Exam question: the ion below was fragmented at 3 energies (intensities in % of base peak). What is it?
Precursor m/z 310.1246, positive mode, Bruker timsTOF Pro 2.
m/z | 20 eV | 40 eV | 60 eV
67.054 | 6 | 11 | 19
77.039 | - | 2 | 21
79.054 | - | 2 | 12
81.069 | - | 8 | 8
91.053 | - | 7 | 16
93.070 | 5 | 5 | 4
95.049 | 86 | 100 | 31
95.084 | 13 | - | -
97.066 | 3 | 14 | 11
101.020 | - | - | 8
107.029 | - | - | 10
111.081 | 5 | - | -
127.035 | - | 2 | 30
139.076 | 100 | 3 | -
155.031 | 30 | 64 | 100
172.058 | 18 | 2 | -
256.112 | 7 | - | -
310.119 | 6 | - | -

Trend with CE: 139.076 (C8H11O2+) dominant early, 155.031 (C8H5F2O+) dominant late.
State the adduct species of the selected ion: [M+H-H2O]+
Which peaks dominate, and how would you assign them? 172.058 C8H8F2NO+, 155.031 C8H5F2O+, 139.076 C8H11O2+, 127.035 C7H5F2+, 97.066 C6H9O+, 95.084 C7H11+, 95.049 C6H7O+, 91.053 C7H7+
Formula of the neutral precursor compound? C16H19F2NO4
Proposed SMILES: Cc1cc(F)c(C(=O)NCC(C(=O)O)C2CCOCC2)c(F)c1
